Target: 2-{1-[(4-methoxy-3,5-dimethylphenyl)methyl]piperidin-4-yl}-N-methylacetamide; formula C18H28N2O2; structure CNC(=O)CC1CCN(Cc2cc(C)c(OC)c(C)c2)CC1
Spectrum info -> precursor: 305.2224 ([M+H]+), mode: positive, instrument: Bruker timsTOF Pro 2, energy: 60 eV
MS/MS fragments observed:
tall (> 30 %): 91.0548 [C7H7+]; 105.0702 [C8H9+]; 106.0777 [C8H10+]; 134.0731 [C9H10O+]; 149.0967 [C10H13O+] | medium (5–30 %): 77.0391 [C6H5+]; 79.0549 [C6H7+]; 103.0547 [C8H7+]; 133.0654 [C9H9O+] | short (≤ 5 %): 115.0543 [C9H7+]; 117.0699 [C9H9+]; 119.0494 [C8H7O+]; 119.0859 [C9H11+]
